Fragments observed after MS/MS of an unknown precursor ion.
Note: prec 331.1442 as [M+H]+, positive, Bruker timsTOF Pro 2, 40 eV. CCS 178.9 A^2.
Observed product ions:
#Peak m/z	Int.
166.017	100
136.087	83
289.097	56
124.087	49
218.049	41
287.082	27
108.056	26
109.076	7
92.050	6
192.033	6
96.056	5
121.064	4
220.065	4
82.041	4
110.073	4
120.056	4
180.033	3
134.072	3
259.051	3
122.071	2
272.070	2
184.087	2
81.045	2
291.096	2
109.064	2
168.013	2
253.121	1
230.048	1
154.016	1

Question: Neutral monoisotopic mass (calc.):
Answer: 330.1360
Question: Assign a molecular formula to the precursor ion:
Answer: C16H20ClN6+
Question: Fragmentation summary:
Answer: 289.097 C13H14ClN6+; 166.017 C7H5ClN3+; 136.087 C7H10N3+
Question: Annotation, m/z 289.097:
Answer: C13H14ClN6+
Question: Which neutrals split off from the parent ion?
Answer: C3H6 (propene) to 289.097
Question: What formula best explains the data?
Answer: C16H19ClN6
Question: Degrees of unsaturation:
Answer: 10
Question: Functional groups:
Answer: nitrile; pyridine; piperidine; aryl chloride
Question: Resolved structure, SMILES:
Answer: CC(C)n1cnnc1C1CCN(c2ncc(C#N)cc2Cl)CC1
